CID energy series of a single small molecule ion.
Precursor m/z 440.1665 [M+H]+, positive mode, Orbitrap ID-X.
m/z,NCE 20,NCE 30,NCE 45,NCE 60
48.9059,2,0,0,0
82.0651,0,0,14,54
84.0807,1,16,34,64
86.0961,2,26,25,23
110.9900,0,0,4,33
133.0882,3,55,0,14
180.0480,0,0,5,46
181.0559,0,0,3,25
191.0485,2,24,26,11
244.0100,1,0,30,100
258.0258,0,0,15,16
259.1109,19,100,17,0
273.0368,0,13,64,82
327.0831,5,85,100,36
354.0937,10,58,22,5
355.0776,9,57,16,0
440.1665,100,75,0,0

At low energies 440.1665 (C20H30N3O4S2+) dominates the spectrum; 244.0100 (C9H10NO3S2+) does so at high energies.
Fragment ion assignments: 355.0776 C15H19N2O4S2+; 354.0937 C15H20N3O3S2+; 327.0831 C14H19N2O3S2+; 259.1109 C11H19N2O3S+; 258.0258 C10H12NO3S2+; 244.0100 C9H10NO3S2+; 191.0485 C6H11N2O3S+; 181.0559 C9H11NOS+. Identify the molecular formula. C20H29N3O4S2. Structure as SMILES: O=C(NC1CCCC1)C1CCN(S(=O)(=O)c2cc(C(=O)N3CCCC3)cs2)CC1. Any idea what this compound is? N-CYCLOPENTYL-1-{[4-(PYRROLIDINE-1-CARBONYL)THIOPHEN-2-YL]SULFONYL}PIPERIDINE-4-CARBOXAMIDE.
